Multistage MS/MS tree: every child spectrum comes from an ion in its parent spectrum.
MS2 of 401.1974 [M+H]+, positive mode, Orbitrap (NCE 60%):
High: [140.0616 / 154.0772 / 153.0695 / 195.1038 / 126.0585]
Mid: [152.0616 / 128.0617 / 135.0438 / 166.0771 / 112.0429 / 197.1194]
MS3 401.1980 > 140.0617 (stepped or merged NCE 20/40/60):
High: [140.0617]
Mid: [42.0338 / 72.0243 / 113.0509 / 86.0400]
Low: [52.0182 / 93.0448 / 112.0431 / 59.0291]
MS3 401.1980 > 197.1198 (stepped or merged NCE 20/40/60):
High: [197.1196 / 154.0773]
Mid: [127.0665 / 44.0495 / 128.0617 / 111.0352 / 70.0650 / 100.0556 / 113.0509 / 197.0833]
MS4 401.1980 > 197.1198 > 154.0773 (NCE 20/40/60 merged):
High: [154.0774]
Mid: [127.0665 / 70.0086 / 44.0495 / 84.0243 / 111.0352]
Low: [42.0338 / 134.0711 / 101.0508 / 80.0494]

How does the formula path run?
C21H26FN4O3+ -(C15H19NO3)-> C6H7FN3+
C21H26FN4O3+ -(C12H12O3)-> C9H14FN4+ -(C2H5N)-> C7H9FN3+
{"formula": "C21H25FN4O3", "smiles": "Cc1ncnc(N2CCN(C(=O)COc3cccc4c3OC(C)(C)C4)CC2)c1F"}
